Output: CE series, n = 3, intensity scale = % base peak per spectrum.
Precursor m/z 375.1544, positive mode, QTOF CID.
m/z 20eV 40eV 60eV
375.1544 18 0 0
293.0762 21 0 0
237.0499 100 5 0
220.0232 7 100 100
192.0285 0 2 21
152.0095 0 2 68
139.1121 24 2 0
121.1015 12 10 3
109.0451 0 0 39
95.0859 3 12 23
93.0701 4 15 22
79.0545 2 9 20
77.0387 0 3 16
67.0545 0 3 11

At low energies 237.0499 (C11H10FN2OS+) dominates the spectrum; 220.0232 (C11H7FNOS+) does so at high energies.
adduct: [M+H]+
fragments: 293.0762 C14H14FN2O2S+; 237.0499 C11H10FN2OS+; 220.0232 C11H7FNOS+; 192.0285 C10H7FNS+; 139.1121 C9H15O+; 121.1015 C9H13+; 109.0451 C7H6F+; 95.0859 C7H11+
formula: C20H23FN2O2S
smiles: O=C(NC1CCOC2(CCCC2)C1)c1csc(Cc2ccccc2F)n1
name: 2-[(2-fluorophenyl)methyl]-N-{6-oxaspiro[4.5]decan-9-yl}-1,3-thiazole-4-carboxamide
